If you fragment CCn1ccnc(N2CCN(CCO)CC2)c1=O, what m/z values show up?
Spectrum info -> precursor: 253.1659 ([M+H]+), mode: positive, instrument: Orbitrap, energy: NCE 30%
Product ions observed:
**> 30 %** 166.0975
**5–30 %** 88.0756, 114.0913, 138.0662, 253.1661
**≤ 5 %** 115.0865
